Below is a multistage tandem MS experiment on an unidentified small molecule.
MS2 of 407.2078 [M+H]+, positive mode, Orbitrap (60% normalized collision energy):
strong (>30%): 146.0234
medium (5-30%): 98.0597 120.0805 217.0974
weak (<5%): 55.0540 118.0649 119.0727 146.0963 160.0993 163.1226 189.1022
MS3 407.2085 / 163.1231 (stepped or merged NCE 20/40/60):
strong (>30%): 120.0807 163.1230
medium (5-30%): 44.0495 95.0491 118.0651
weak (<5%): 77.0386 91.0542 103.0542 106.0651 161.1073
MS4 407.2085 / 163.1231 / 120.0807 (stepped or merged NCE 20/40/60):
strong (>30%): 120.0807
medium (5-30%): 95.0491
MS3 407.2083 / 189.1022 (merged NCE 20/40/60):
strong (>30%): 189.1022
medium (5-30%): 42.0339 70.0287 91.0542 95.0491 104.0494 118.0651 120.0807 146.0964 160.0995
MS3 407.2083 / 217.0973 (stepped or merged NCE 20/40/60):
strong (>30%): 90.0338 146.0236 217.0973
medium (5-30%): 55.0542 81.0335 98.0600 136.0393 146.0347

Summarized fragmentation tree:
C23H27N4O3+, minus C13H12N2O3 gives C10H15N2+, minus C2H5N gives C8H10N+
C23H27N4O3+, minus C12H14N2O2 gives C11H13N2O+
C23H27N4O3+, minus C11H14N2O gives C12H13N2O2+
1. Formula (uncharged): C23H26N4O3
2. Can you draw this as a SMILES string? O=C(Nc1ccc(C(=O)N2CCCC2)cc1)C(=O)N1CCN(c2ccccc2)CC1
